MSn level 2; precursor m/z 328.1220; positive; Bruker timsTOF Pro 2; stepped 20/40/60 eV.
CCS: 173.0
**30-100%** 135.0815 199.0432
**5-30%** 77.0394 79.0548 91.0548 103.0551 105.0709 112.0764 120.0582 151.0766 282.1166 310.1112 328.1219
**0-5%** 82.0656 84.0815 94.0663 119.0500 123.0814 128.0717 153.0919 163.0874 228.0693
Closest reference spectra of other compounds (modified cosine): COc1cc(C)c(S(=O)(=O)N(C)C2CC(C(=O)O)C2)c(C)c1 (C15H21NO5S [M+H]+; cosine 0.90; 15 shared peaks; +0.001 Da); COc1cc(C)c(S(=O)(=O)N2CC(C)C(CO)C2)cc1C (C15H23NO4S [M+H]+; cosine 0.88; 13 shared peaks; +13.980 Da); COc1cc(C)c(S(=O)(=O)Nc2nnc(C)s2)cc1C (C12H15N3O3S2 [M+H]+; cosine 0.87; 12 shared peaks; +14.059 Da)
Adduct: [M+H]+
Proposed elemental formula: C15H21NO5S
Marker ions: 77.0394 = phenyl
Identify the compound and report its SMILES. COc1cc(C)c(S(=O)(=O)N2CCC(C(=O)O)CC2)cc1C
